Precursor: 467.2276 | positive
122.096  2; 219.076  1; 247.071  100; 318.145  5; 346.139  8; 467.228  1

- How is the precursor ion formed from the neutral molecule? [M+H]+
- Give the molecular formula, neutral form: C25H30N4O5
- Major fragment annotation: 346.139 C17H20N3O5+; 318.145 C16H20N3O4+; 247.071 C12H11N2O4+
- What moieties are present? amide, methoxy, benzene ring, pyrimidine
- Structure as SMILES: c1ccccc1CCNC(=O)C(NC(=O)Cn1cnc2cc(OC)c(OC)cc2c1=O)C(C)C
- Which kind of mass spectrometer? Orbitrap ID-X
- Energy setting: 20% (normalized)
